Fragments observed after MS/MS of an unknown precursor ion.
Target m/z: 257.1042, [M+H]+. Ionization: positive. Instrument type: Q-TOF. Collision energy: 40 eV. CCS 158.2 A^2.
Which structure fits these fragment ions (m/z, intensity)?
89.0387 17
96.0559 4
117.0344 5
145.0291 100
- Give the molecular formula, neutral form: C13H12N4O2
- Which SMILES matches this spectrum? Cn1cnc(CNC(=O)c2coc3ccccc23)n1
